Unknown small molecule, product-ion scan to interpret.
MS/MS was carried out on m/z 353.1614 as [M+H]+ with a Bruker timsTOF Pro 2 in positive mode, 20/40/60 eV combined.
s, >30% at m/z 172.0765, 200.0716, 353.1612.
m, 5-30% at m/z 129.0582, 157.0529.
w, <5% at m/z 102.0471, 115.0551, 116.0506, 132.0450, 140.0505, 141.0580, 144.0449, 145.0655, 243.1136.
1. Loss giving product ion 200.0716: C7H11N3O
2. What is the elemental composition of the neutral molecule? C19H20N4O3
3. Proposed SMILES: COc1ccc2cc(C(=O)NC3CC(O)C3n3cccn3)c(C)nc2c1
